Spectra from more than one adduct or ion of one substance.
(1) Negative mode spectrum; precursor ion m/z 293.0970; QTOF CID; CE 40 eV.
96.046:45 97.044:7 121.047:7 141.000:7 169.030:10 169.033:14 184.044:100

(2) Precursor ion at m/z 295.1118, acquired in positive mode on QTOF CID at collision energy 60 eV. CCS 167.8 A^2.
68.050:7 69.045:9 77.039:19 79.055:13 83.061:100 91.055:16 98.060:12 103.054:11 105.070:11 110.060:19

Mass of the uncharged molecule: 294.1043 from 293.0970 as [M-H]-, 294.1045 from 295.1118 as [M+H]+.
1. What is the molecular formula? C14H18N2O3S
2. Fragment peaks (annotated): from the [M+H]+ precursor, 110.060 C6H8NO+, 91.055 C7H7+, 83.061 C4H7N2+, 79.055 C6H7+, 77.039 C6H5+
3. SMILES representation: CCc1ccccc1S(=O)(=O)NCc1oc(C)nc1C
